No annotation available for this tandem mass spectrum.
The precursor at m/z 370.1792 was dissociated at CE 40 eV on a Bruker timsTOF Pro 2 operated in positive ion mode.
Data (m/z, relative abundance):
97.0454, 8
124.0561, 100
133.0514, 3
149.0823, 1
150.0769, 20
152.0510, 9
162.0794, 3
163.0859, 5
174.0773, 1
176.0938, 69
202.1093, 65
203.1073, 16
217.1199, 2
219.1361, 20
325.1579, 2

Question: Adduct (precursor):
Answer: [M+H]+
Question: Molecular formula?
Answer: C18H20FN7O
Question: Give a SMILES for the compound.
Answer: Cn1ncc2c(N3CCN(C(C(N)=O)c4ccc(F)cc4)CC3)ncnc21
